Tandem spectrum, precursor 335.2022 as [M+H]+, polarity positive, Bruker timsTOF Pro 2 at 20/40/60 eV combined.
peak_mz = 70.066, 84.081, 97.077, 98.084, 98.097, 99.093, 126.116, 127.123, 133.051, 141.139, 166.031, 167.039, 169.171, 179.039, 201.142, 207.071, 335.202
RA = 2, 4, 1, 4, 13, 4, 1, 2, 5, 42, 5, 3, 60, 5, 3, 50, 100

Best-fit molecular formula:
C16H26N6S
Proposed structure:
CC(C)N1CCN(CCCSc2ncnc3c2cnn3C)CC1
